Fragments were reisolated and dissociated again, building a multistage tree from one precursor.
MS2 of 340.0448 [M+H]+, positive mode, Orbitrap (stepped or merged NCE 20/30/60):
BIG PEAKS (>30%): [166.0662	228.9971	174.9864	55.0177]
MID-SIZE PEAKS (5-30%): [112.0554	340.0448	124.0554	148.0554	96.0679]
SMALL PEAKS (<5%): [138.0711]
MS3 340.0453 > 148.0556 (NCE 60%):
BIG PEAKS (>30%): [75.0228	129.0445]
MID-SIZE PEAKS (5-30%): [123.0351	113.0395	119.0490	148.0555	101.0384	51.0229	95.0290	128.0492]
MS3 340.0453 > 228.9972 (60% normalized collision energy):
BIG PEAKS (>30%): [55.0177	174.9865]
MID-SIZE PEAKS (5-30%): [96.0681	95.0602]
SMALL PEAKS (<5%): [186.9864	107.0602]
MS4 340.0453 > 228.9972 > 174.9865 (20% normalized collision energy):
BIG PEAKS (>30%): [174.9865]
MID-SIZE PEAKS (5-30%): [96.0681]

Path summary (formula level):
C14H16BrFN3O+ -(C5H9BrN2O)-> C9H7FN+
C14H16BrFN3O+ -(C6H6FN)-> C8H10BrN2O+ -(C3H2O)-> C5H8BrN2+
formula: C14H15BrFN3O
smiles: Cc1nn(CCC(=O)Nc2ccc(F)cc2)c(C)c1Br
